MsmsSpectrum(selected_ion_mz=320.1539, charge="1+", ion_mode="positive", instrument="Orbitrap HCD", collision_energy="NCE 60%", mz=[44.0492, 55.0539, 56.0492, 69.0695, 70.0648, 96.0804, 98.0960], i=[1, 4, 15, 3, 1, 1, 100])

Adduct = [M+H]+
Neutral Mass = 319.1467
Candidate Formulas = C15H21N5OS (-0.2 ppm), C14H23ClFN3O2 (+1.1 ppm), C12H19F2N5O3 (+3.2 ppm), C12H22FN5O2S (-3.8 ppm); 16 CHNOPSFCl formulas within 5 ppm
Formula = C15H21N5OS
Fragments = 98.0960 C6H12N+; 56.0492 C3H6N+; 55.0539 C4H7+
Smiles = COc1ccc(-c2nnc(SCCN3CCCC3)n2N)cc1
